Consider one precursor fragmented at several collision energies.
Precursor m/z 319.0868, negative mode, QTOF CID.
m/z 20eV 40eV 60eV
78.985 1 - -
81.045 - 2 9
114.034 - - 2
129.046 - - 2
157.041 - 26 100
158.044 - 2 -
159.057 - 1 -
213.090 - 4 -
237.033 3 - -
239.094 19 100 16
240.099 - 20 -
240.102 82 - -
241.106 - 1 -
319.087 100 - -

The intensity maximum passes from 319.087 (C14H15N4O3S-) at low energy to 157.041 (C9H5N2O-) at high energy.
1. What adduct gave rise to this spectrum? [M-H]-
2. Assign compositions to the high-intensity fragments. 240.102 C13H12N4O-, 239.094 C13H11N4O-, 157.041 C9H5N2O-
3. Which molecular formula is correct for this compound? C14H16N4O3S
4. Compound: N-(1-methanesulfonyl-2,3-dihydro-1H-indol-4-yl)-1-methyl-1H-pyrazole-5-carboxamide
5. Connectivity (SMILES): Cn1nccc1C(=O)Nc1cccc2c1CCN2S(C)(=O)=O
